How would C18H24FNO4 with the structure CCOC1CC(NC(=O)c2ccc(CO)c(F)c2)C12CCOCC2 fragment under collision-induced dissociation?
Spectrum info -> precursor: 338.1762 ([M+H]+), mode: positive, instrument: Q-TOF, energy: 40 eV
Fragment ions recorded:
strong (>30%): 91.054 [C7H7+] 147.081 153.035 [C8H6FO2+] 119.085 [C9H11+]
medium (5-30%): 107.049 [C7H7O+] 132.059 103.055 107.029 [C7H4F+] 180.070 77.038 [C6H5+] 164.107 [C10H14NO+]
weak (<5%): 131.050
CCS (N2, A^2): 182.5
